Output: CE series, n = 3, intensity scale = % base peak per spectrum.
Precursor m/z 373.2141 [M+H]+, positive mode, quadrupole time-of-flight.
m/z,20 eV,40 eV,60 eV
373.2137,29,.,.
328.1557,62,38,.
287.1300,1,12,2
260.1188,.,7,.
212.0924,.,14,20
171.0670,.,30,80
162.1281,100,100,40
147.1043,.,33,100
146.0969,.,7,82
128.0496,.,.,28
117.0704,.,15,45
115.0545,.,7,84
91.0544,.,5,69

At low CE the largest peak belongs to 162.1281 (C11H16N+); by high CE, 147.1043 (C10H13N+) is largest.
{"formula": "C22H24N6", "smiles": "CC(Nc1cc(-c2ccccc2)nc2ncnn12)C(c1ccccc1)N(C)C"}
